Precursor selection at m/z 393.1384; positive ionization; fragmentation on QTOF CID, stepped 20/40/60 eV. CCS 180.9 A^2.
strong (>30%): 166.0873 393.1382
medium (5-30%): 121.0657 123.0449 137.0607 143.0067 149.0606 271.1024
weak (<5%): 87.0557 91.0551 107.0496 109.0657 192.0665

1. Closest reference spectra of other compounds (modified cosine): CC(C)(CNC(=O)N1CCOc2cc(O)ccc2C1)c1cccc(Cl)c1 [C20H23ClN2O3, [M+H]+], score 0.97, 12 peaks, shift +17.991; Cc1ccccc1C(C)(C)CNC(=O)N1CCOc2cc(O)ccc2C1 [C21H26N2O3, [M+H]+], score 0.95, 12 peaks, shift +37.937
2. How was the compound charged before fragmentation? [M+H]+
3. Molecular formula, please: C20H22ClFN2O3
4. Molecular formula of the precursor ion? C20H23ClFN2O3+
5. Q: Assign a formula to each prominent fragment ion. 271.1024 C13H17ClFN2O+
6. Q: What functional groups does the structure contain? phenol, urea, benzene ring, aryl fluoride, aryl chloride
7. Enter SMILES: CC(C)(CNC(=O)N1CCOc2cc(O)ccc2C1)c1cccc(Cl)c1F
